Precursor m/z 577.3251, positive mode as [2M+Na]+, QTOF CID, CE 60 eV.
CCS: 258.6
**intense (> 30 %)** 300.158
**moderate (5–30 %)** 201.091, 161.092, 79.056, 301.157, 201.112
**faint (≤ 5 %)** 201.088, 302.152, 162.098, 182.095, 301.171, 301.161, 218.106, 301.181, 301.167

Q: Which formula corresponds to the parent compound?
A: C16H23NO3
Q: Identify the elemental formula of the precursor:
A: C32H46N2NaO6+
Q: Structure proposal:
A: C(=O)(NC(C(=O)O)C(C)C)c1ccc(C(C)(C)C)cc1
